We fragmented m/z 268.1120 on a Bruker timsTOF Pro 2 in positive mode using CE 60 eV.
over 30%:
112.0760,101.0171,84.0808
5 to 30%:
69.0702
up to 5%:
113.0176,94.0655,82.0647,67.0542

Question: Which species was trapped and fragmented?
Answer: [M+H]+
Question: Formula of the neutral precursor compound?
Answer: C12H17N3O2S
Question: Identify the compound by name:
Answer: 1-propanoyl-N-(1,3-thiazol-2-yl)piperidine-3-carboxamide
Question: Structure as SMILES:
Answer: CCC(=O)N1CCCC(C(=O)Nc2nccs2)C1
